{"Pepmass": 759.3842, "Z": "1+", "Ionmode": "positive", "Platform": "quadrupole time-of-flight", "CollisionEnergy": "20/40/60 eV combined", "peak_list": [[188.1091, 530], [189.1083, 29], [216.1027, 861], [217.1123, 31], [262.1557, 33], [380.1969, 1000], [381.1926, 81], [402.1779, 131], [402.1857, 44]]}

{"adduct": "[2M+H]+", "formula": "C22H25N3O3", "fragments": "380.1969 C22H26N3O3+, 262.1557 C14H20N3O2+, 216.1027 C13H14NO2+", "smiles": "C(C)(=O)N(C)c1cccc(NC(=O)C2CCCN2C(=O)Cc2ccccc2)c1"}
